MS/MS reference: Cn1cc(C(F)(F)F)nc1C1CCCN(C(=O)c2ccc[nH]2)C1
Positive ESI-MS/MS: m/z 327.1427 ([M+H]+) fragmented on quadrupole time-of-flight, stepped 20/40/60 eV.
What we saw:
<pre>
94.0300 8% C5H4NO+
163.0489 18% C6H6F3N2+
205.0958 62% C9H12F3N2+
234.1224 100% C10H15F3N3+
260.1016 21% C11H13F3N3O+
327.1437 30% C15H18F3N4O+
</pre>
CCS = 167.8
